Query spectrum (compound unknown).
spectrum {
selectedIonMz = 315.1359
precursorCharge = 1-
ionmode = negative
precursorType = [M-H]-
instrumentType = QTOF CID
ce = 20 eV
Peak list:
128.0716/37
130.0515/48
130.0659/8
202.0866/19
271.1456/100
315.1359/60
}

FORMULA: C17H20N2O4
SMILES: c1cc(C)c2[nH]cc(CCC(=O)N3CCOCC3C(=O)O)c2c1
